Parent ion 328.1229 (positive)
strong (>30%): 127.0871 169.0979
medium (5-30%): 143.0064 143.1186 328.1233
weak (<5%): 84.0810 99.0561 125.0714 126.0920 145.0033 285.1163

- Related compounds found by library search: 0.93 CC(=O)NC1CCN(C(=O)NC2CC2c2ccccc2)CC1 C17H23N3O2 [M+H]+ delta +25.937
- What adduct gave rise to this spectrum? [M+H]+
- Best-fit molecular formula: C15H19ClFN3O2
- Formula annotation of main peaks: 169.0979 C8H13N2O2+, 143.1186 C7H15N2O+, 143.0064 C7H5ClF+, 127.0871 C6H11N2O+
- Which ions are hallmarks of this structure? 84.0810 = tetrahydropyridinium (piperidine type)
- Output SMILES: c1(CNC(=O)N2CCC(NC(C)=O)CC2)ccc(F)c(Cl)c1
- MS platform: Bruker timsTOF Pro 2
- Collision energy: 20 eV
- CCS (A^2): 174.3
